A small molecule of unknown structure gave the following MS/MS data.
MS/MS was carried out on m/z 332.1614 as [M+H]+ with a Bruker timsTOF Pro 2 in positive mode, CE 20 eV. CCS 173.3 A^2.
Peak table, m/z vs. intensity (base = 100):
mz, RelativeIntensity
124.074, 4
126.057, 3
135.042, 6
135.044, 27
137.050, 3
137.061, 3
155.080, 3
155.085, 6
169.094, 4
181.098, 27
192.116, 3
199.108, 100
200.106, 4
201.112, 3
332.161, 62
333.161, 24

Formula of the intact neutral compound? C17H21N3O4. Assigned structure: CNC(=O)C1CC(=O)N(C2CN(C(=O)c3ccc(OC)cc3)C2)C1. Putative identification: 1-[1-(4-methoxybenzoyl)azetidin-3-yl]-N-methyl-5-oxopyrrolidine-3-carboxamide.
